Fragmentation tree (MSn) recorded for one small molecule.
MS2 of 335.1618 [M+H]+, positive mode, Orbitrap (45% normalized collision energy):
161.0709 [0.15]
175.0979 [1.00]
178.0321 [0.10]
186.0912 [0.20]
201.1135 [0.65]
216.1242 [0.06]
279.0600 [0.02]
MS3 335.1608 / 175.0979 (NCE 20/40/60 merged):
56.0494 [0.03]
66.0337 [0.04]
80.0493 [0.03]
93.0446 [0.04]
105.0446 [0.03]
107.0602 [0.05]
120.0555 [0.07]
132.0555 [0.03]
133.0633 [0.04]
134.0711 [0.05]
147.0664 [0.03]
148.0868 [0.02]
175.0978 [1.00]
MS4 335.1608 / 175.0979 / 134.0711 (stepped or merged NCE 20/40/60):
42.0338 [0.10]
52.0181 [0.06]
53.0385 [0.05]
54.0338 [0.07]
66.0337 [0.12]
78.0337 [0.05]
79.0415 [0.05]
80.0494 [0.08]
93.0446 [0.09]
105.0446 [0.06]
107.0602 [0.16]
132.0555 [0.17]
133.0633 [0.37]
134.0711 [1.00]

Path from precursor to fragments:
C18H19N6O+, minus C9H8N2O gives C9H11N4+, minus C2H3N gives C7H8N3+
{"formula": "C18H18N6O", "name": "2-(4-{2-methylpyrazolo[1,5-a]pyrazin-4-yl}piperazin-1-yl)-1,3-benzoxazole", "smiles": "c1cnc(N2CCN(c3nc4ccccc4o3)CC2)c2cc(C)nn12"}
